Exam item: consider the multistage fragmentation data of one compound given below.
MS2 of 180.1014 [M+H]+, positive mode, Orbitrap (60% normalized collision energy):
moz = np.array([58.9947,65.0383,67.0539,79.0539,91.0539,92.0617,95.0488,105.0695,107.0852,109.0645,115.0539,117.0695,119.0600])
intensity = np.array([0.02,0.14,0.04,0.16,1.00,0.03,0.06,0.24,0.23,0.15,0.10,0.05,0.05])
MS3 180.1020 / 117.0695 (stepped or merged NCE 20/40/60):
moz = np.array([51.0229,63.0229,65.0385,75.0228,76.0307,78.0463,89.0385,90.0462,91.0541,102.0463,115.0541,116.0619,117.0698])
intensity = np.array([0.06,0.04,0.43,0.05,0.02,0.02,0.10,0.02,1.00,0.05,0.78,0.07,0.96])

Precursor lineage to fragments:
C10H14NO2+, minus CH5NO2 gives C9H9+
1. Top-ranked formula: C10H13NO2
2. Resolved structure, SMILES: Cc1cc(C)cc(C(N)C(=O)O)c1
